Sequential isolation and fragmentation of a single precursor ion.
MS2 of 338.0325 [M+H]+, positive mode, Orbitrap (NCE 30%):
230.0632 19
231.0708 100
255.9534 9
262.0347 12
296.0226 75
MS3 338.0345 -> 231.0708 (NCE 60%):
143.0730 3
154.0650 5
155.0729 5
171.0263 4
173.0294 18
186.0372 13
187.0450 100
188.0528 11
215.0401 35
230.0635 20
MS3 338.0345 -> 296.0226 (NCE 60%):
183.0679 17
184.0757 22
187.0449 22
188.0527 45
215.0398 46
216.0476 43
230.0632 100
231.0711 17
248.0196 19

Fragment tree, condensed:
C15H16NO2S3+ -(C2H2O)-> C13H14NOS3+
- Assigned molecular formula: C15H15NO2S3
- Ontology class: Phenol ethers / Anisoles
- Proposed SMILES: COc1ccc2c(c1)N(C(C)=O)C(C)(C)c1ssc(=S)c1-2
